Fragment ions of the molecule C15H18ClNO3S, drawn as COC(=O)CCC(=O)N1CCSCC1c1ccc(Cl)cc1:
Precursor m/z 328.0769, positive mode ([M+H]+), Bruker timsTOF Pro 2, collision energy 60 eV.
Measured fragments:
strong (>30%): 133.0106 134.0192
medium (5-30%): 80.0140 115.0402 118.0679 125.0167
CCS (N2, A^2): 166.6
